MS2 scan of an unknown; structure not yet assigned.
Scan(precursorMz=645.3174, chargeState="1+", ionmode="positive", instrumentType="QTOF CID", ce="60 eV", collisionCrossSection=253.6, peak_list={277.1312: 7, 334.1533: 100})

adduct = [2M+Na]+
formula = C18H21N3O2
rdbe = 10
groups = amide; urea; benzene ring; piperidine
smiles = CNC(=O)N1CCCC(NC(=O)c2ccc3ccccc3c2)C1
name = N-methyl-3-(naphthalene-2-amido)piperidine-1-carboxamide
